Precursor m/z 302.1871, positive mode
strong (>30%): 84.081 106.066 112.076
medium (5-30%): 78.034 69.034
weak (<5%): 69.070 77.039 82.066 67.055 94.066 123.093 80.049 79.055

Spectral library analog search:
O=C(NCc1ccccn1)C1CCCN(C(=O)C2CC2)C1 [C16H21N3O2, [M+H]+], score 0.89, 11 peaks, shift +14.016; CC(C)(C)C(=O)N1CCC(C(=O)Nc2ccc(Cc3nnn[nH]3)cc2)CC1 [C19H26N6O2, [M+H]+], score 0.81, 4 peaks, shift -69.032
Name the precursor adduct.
[M+H]+
Formula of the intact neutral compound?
C17H23N3O2
Note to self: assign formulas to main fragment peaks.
112.076 C6H10NO+, 106.066 C7H8N+, 84.081 C5H10N+, 78.034 C5H4N+, 69.070 C5H9+, 69.034 C4H5O+
Are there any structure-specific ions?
84.081 = tetrahydropyridinium (piperidine type)
Unsaturation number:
8
Moieties:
amide, pyridine, piperidine
Assigned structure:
CC(NC(=O)C1CCCN(C(=O)C2CC2)C1)c1ccccn1
Instrument:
Bruker timsTOF Pro 2
Collision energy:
60 eV
Collision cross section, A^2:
167.4
